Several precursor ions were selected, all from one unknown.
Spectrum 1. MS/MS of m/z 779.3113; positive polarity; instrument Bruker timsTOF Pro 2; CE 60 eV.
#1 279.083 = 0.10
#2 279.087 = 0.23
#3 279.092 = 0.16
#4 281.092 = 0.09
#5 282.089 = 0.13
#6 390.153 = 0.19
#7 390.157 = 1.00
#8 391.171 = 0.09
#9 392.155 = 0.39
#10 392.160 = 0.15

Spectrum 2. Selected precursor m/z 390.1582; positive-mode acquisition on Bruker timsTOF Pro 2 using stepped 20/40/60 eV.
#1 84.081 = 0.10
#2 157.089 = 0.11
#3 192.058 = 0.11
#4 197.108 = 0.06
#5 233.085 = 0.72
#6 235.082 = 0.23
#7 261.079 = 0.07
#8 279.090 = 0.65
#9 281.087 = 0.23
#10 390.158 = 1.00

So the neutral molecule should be 389.1520 from 779.3113 as [2M+H]+; 389.1509 from 390.1582 as [M+H]+.
1. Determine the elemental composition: C20H24ClN3O3
2. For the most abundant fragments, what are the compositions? from the [2M+H]+ precursor, 390.157 C20H25ClN3O3+
3. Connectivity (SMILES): Cc1ccc(-n2nc(C)c(CC(=O)N3CCCCC3C(=O)O)c2C)cc1Cl
